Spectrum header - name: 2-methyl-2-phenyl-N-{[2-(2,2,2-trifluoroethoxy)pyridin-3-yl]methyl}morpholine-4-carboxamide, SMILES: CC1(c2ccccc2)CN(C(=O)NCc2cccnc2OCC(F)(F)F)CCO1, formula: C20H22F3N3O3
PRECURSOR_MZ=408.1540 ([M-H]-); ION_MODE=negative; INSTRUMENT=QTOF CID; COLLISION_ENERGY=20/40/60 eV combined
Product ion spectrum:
78.9985 (6), 119.0504 (70, C8H7O-), 133.0650 (12, C9H9O-), 146.0963 (41, C10H12N-), 147.0353 (50), 176.1066 (24, C11H14NO-), 191.0247 (12), 202.0846 (5), 231.0381 (21), 388.1465 (100, C20H20F2N3O3-), 408.1525 (26, C20H21F3N3O3-)
Collision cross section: 198.3
